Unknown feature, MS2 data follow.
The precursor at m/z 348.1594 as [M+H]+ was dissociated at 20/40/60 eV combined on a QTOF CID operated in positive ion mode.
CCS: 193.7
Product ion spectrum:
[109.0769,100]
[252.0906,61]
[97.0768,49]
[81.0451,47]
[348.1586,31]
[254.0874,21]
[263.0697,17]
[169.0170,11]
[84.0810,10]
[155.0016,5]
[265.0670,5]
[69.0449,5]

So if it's [M+H]+, the molecule itself is 348.1594 - 1.0073 = 347.1521 Da.
Formula: C17H22ClN5O, +2.4 ppm, RDBE 9 (one of 58 candidates at 10 ppm).
Taking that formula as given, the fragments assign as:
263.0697 C12H12ClN4O+, loss of piperidine (C5H11N)
252.0906 C12H15ClN3O+, loss of C5H8N2
169.0170 C7H6ClN2O+, loss of C10H17N3
109.0769 C6H9N2+, loss of C11H14ClN3O
97.0768 C5H9N2+, loss of C12H14ClN3O
84.0810 C5H10N+, loss of C12H13ClN4O; tetrahydropyridinium (piperidine type)
81.0451 C4H5N2+, loss of C13H18ClN3O
Portions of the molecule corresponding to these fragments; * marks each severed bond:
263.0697 *C(=O)c1cnc(NCc2cnn(CC)c2)c(Cl)c1
252.0906 *CNc1ncc(C(=O)N2CCCCC2)cc1Cl
169.0170 *CNc1ncc(C(*)=O)cc1Cl
109.0769 *Cc1cnn(CC)c1
Our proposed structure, CCn1cc(CNc2ncc(C(=O)N3CCCCC3)cc2Cl)cn1, matches the formula C17H22ClN5O.
